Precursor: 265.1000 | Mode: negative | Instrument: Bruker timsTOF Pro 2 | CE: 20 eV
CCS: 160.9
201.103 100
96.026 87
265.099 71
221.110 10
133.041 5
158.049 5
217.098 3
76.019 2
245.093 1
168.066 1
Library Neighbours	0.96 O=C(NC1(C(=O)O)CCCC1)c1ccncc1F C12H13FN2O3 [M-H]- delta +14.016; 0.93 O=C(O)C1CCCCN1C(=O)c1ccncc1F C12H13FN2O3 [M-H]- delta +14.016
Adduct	[M-H]-
Formula	C13H15FN2O3
Fragments	221.110 C12H14FN2O-; 201.103 C12H13N2O-; 96.026 C5H3FN-
Smiles	c1nccc(C(=O)NC2(C(=O)O)CCCCC2)c1F
Name	1-(3-fluoropyridine-4-amido)cyclohexane-1-carboxylic acid
